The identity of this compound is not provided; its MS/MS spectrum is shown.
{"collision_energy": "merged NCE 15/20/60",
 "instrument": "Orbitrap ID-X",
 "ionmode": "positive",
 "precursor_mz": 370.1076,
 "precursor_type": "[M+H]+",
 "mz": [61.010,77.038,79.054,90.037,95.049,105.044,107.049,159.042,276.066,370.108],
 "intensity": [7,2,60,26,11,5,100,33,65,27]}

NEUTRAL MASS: 369.1010
PRECURSOR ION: C18H19F3NO2S+
FORMULA: C18H18F3NO2S
SMILES: O=C(Cc1ccc(C(F)(F)F)cc1)N1CCSC(c2ccco2)CC1
